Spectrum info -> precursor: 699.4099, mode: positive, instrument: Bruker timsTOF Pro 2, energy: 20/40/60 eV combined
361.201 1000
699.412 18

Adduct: [2M+Na]+
Formula: C20H26N4O
